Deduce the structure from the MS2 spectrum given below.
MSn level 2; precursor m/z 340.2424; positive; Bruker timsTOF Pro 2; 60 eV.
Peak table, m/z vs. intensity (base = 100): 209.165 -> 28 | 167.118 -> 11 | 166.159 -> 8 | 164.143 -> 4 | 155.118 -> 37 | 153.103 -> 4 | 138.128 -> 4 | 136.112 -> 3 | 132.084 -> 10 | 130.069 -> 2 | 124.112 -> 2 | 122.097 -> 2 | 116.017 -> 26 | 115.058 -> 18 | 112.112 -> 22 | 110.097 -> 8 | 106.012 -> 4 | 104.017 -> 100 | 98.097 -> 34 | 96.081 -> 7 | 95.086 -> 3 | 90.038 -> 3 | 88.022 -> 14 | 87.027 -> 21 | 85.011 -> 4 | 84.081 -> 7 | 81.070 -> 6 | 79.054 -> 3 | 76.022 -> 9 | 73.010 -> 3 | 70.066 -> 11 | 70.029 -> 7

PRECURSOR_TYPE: [M+H]+
Neutral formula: C18H33N3OS
Proposed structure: CC(NC(=O)N1CCSCCC1C)C1CCCN(C2CCC2)C1
